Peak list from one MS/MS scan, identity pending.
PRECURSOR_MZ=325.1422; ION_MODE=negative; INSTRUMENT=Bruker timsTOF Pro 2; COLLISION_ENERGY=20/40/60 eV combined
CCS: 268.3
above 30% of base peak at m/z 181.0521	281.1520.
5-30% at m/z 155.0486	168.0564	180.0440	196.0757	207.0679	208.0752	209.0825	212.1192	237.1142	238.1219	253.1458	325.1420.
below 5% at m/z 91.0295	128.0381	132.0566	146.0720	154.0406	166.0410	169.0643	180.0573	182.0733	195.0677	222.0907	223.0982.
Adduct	[M-H]-
Formula	C16H18N6O2
Groups	carboxylic acid, pyridine, pyrazole
Smiles	CCC(C)n1ncc2c(C(=O)O)cc(C=Cc3cn(C)nn3)nc21
